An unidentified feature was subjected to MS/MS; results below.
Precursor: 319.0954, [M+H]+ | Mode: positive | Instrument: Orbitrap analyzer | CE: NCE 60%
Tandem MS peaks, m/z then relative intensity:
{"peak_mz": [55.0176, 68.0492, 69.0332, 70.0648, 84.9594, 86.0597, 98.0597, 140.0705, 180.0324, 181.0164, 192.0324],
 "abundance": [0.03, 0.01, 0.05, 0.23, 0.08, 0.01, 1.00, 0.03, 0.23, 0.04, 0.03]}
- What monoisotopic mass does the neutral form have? 318.0884
- Report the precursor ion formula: C15H16ClN4O2+
- MS2 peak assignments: 180.0324 C8H7ClN3+; 98.0597 C5H8NO+; 70.0648 C4H8N+; 69.0332 C4H5O+
- Formula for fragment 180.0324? C8H7ClN3+
- What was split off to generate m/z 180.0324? C7H9NO2
- Diagnostic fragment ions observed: 70.0648 = pyrrolinium (proline/pyrrolidine immonium)
- Provide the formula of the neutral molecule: C15H15ClN4O2
- RDBE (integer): 10
- What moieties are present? amide, lactam, pyridine, aryl chloride
- Any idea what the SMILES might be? c12ncc(Cl)cc1ccc(NC(=O)CCN1CCCC1=O)n2
